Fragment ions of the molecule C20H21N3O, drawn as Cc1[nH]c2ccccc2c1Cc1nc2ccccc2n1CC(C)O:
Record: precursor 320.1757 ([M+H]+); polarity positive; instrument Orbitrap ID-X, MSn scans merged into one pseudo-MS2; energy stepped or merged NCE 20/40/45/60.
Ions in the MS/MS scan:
<peaks>
119.060 = 399 <C7H7N2+>
131.060 = 999 <C8H7N2+>
146.084 = 638 <C9H10N2+>
156.068 = 600 <C10H8N2+>
171.092 = 533 <C11H11N2+>
177.102 = 439 <C10H13N2O+>
189.102 = 649 <C11H13N2O+>
320.176 = 787 <C20H22N3O+>
</peaks>
